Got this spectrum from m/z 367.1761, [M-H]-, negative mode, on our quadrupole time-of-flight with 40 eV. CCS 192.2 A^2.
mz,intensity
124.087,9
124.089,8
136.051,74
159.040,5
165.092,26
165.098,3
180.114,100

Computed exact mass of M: 368.1824. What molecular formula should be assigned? C18H23F3N4O. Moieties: amide, tertiary amine, benzene ring, pyrazole, trifluoromethyl. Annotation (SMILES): Cc1nn(C)c(C)c1NC(=O)C(C)N(C)Cc1ccc(C(F)(F)F)cc1. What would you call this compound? 2-[methyl({[4-(trifluoromethyl)phenyl]methyl})amino]-N-(1,3,5-trimethyl-1H-pyrazol-4-yl)propanamide.
